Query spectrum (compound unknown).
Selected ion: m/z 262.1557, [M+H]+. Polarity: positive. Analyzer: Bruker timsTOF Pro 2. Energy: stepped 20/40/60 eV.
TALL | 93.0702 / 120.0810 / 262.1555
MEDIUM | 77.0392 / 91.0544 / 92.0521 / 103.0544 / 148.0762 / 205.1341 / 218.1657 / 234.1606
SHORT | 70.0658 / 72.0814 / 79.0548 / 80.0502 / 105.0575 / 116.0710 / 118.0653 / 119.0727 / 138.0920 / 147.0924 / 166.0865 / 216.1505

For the [M+H]+ case the neutral comes to 262.1557 - 1.0073 = 261.1484 Da.
Against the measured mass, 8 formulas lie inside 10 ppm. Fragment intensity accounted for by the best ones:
C14H19N3O2 +2.7 ppm, 82%
C12H24NO3P -3.7 ppm, 31%
C9H20ClN7 +5.9 ppm, 30%
C7H16FN9O +8.6 ppm, 70%
m/z 218.1657 cannot arise from C7H16FN9O, but from C14H19N3O2 it is readily C13H20N3+.
The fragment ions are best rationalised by C14H19N3O2 (delta +2.7 ppm, RDBE 7).
Fragments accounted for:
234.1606 C13H20N3O+, loss of carbon monoxide (CO)
218.1657 C13H20N3+, loss of CO2
205.1341 C12H17N2O+, loss of C2H3NO
148.0762 C9H10NO+, loss of C5H10N2O
147.0924 C9H11N2+, loss of C5H9NO2
120.0810 C8H10N+, loss of C6H10N2O2
118.0653 C8H8N+, loss of C6H12N2O2
103.0544 C8H7+, loss of C6H13N3O2
91.0544 C7H7+, loss of C7H13N3O2
Substructures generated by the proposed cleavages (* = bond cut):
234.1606 *CN(CC(C)N*)C(=O)c1cccc(C(C)C)n1
205.1341 *C(C)CN(*)C(=O)c1cccc(C(C)C)n1
148.0762 *C(=O)c1cccc(C(C)C)n1
120.0810 *c1cccc(C(C)C)n1
Structure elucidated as CC1CN(C(=O)c2cccc(C(C)C)n2)CC(=O)N1; its formula is C14H19N3O2.
